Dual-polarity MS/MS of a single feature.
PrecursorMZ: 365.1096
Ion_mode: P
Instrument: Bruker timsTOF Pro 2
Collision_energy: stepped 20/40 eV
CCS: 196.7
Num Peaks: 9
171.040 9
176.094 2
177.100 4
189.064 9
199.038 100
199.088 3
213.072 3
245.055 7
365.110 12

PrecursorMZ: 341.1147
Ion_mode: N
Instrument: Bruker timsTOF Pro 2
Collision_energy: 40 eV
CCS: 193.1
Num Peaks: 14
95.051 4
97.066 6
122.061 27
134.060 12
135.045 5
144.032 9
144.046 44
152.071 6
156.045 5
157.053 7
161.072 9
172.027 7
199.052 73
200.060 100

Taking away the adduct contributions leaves 342.1204 from 365.1096 as [M+Na]+, 342.1220 from 341.1147 as [M-H]-.
formula	C18H18N2O5
fragments	from the [M-H]- precursor, 200.060 C11H8N2O2-, 199.052 C11H7N2O2-, 144.046 C9H6NO-, 134.060 C8H8NO-, 122.061 C7H8NO-
smiles	O=C(NC(C(=O)O)c1ccc2c(c1)CCO2)c1noc2c1CCCC2
